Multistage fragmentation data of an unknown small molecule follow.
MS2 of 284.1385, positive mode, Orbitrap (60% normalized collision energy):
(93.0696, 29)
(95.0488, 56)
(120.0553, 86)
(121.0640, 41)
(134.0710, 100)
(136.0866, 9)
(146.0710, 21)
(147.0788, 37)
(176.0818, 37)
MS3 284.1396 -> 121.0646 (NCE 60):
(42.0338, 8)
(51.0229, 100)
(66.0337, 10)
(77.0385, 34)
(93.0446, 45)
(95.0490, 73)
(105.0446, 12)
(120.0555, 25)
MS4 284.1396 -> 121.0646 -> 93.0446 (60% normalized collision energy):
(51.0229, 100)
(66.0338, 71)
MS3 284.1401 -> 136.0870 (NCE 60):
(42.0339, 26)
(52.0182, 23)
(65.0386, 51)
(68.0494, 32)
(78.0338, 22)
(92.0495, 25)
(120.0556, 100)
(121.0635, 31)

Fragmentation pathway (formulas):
C16H18N3O2+ -(C8H9N3O)-> C8H9O+
C16H18N3O2+ -(C9H8O2)-> C7H10N3+
How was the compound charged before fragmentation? [M+H]+
Deduce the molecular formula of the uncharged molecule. C16H17N3O2
Translate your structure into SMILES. CC(Oc1ccccc1)C(=O)Nc1nccnc1C1CC1
